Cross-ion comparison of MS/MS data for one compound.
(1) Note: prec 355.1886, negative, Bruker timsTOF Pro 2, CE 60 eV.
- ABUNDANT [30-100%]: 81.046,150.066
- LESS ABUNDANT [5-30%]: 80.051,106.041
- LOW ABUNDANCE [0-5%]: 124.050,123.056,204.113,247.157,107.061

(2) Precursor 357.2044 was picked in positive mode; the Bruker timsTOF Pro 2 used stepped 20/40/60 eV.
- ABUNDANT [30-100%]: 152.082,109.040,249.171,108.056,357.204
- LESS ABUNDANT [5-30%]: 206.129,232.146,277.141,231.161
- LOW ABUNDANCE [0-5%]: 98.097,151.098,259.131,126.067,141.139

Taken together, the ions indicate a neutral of 356.1959 from 355.1886 as [M-H]-, 356.1971 from 357.2044 as [M+H]+.
Q: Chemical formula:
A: C18H24N6O2
Q: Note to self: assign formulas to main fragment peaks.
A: from the [M-H]- precursor, 150.066 C7H8N3O-, 124.050 C5H6N3O-, 123.056 C6H7N2O-, 106.041 C5H4N3-, 81.046 C4H5N2-
Q: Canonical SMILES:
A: c1n[nH]c(C(=O)N2CCN(C(=O)c3[nH]ncc3C)C3CCCCC32)c1C
